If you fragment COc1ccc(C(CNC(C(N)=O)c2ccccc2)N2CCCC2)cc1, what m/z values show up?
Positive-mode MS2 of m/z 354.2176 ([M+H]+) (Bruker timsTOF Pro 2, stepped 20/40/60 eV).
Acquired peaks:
149.0842 (int. 100); 134.0606 (int. 79); 283.1445 (int. 59); 223.1121 (int. 18)
106.0654 (int. 17); 266.1178 (int. 15); 238.1230 (int. 12); 121.0652 (int. 10)
CCS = 188.9
